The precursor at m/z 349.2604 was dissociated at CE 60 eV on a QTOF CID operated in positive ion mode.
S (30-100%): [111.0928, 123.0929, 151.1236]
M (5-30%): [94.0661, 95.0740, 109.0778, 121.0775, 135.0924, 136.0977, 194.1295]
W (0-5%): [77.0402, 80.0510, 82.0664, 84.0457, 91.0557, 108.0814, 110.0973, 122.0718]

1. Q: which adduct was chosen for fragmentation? [M+H]+
2. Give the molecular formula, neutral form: C19H32N4O2
3. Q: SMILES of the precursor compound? CCOC1CC(NC(=O)NC(CC)c2c(C)nn(C)c2C)C12CCC2
